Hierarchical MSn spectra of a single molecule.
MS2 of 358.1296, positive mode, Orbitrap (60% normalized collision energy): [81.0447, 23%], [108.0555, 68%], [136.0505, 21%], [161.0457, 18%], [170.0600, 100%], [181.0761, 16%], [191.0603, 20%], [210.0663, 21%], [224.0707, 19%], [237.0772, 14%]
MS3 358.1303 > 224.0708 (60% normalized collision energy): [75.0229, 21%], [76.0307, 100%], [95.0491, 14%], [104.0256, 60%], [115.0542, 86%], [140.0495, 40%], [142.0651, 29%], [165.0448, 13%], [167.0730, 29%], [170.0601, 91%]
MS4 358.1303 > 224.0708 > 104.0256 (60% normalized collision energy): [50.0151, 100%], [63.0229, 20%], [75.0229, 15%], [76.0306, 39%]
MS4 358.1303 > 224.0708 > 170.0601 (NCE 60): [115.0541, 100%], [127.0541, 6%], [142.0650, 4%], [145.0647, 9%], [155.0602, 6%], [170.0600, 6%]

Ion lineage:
C20H16N5O2+ -(C6H6N4)-> C14H10NO2+ -(C7H6NO)-> C7H4O+
C20H16N5O2+ -(C6H6N4)-> C14H10NO2+ -(C3H2O)-> C11H8NO+
1. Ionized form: [M+H]+
2. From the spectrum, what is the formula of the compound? C20H15N5O2
3. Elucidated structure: O=C(Nc1ccccc1)c1cccc(C(=O)Nc2ccc3nncn3c2)c1
